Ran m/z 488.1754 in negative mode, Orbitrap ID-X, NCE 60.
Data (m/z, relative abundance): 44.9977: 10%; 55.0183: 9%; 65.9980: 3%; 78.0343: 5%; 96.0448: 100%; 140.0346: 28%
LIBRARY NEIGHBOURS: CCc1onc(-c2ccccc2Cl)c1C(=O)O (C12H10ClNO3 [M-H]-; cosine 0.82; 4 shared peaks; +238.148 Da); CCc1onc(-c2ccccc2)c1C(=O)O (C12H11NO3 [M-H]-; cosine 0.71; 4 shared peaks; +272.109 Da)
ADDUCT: [M+HCOO]-
FORMULA: C24H27ClFN3O2
FRAGMENTS: 96.0448 C5H6NO-; 78.0343 C5H4N-; 55.0183 C3H3O-
NAME: N-[(2-CHLORO-4-FLUOROPHENYL)METHYL]-2-[1-(PIPERIDINE-1-CARBONYL)-1,2,3,4-TETRAHYDROISOQUINOLIN-2-YL]ACETAMIDE
SMILES: O=C(CN1CCc2ccccc2C1C(=O)N1CCCCC1)NCc1ccc(F)cc1Cl
